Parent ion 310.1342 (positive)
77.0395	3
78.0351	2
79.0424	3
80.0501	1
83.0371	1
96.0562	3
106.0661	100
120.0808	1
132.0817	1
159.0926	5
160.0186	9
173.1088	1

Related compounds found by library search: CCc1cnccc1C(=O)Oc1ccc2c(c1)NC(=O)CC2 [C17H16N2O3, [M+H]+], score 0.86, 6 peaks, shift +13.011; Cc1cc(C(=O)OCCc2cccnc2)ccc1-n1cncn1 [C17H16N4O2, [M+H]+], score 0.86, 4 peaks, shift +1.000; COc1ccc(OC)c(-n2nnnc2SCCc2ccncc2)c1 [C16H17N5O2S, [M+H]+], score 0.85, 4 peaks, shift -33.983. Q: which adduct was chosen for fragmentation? [M+H]+. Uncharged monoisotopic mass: 309.1259. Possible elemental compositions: C21H15N3 (+1.1 ppm), C13H19N5O2S (+3.2 ppm), C10H17F2N5O4 (+6.7 ppm), C10H20F5N3S (-9.3 ppm); 34 CHNOPSFCl formulas within 10 ppm. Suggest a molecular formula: C13H19N5O2S. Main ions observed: 106.0661 C7H8N+; 79.0424 C5H5N+. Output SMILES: CC(c1cccnc1)n1cc(CCS(=O)(=O)N(C)C)nn1. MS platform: Bruker timsTOF Pro 2. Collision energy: 40 eV. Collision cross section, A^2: 234.4.
